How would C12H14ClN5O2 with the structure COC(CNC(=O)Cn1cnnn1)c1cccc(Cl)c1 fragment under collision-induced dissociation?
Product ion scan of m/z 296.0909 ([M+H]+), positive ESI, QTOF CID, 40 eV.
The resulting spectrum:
# m/z (Th)|height|assignment
179.037|735|
162.011|624|C9H5ClN+
154.042|170|C8H9ClN+
152.026|120|C8H7ClN+
144.069|295|
137.016|999|C8H6Cl+
131.073|237|C9H9N+
130.065|265|C9H8N+
125.015|320|C7H6Cl+
119.073|299|C8H9N+
118.065|173|C8H8N+
117.057|116|C8H7N+
116.061|94|C9H8+
115.054|161|C9H7+
102.046|402|C8H6+
101.039|187|C8H5+
